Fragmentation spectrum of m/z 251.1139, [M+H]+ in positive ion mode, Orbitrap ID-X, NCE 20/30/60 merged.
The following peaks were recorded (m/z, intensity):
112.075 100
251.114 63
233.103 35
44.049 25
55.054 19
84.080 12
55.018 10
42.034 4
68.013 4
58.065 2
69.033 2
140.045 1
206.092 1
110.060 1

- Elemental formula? C11H14N4O3
- Report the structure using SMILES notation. C1(=O)C(CNC(=O)c2cc(=O)[nH]cn2)CCN1C
